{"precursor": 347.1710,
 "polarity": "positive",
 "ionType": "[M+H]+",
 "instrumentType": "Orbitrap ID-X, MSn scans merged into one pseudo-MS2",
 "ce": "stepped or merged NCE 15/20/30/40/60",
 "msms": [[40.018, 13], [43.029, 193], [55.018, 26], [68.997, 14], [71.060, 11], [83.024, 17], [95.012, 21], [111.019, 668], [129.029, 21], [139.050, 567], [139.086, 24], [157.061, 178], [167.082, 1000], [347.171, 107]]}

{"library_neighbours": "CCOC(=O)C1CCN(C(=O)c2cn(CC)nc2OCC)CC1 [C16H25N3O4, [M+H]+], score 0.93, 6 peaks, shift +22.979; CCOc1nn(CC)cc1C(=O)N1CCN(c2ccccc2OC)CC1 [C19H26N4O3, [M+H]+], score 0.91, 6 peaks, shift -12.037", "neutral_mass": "346.1641", "formula": "C17H22N4O4", "precursor_ion": "C17H23N4O4+", "fragments": "167.082 C8H11N2O2+, 139.050 C6H7N2O2+", "smiles": "CCOc1nn(CC)cc1C(=O)N1CCN(C(=O)c2ccco2)CC1"}
